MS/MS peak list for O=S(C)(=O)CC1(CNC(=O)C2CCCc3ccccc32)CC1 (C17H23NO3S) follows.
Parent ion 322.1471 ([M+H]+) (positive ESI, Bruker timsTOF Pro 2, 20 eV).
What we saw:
strong (>30%): 131.0862 [C10H11+] 164.0745 [C6H14NO2S+] 322.1485 [C17H24NO3S+]
medium (5-30%): 147.0483 [C6H11O2S+]
weak (<5%): 84.0814 [C5H10N+] 176.1084 [C11H14NO+] 242.1551 [C16H20NO+]
CCS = 170.7
